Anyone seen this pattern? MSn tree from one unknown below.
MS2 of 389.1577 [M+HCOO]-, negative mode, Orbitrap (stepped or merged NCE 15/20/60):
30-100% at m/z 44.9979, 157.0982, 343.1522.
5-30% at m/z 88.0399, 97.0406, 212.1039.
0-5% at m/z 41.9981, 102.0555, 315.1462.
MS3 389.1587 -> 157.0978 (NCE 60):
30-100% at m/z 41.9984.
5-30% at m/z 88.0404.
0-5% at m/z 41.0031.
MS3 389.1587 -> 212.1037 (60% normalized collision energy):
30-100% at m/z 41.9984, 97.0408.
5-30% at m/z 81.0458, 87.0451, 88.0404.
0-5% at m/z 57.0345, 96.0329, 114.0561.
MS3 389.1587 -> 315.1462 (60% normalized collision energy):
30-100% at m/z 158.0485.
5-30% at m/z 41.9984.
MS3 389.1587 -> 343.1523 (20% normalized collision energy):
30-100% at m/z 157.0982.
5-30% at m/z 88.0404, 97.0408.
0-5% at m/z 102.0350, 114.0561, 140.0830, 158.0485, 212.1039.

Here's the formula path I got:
C17H21N6O5- -(C10H8N4O3)-> C7H13N2O2-
C17H21N6O5- -(CH2O2)-> C16H19N6O3-
{"formula": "C16H20N6O3", "smiles": "c1cccc(-c2nnnn2CC(=O)N2CCN(C(=O)COC)CC2)c1"}
